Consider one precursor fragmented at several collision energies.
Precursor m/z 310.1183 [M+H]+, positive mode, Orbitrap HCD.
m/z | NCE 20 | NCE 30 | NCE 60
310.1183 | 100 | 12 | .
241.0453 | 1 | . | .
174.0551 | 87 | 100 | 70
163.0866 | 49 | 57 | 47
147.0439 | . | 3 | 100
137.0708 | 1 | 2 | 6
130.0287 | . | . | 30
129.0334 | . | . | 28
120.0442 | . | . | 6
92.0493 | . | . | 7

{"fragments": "174.0551 C10H8NO2+; 163.0866 C9H11N2O+; 130.0287 C8H4NO+; 129.0334 C9H5O+", "formula": "C17H15N3O3", "smiles": "O=C1c2ccccc2C(=O)N1CCn1nc(C2CC2)ccc1=O"}
